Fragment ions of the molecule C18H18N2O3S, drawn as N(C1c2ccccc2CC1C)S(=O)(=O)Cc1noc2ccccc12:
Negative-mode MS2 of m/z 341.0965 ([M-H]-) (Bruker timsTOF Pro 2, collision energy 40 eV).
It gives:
m/z	abundance
118.030	1000
106.042	269
93.035	227
63.963	219
129.071	177
132.045	107
134.059	48
134.064	45
64.971	36
210.057	35
120.044	28
119.049	23
CCS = 177.6
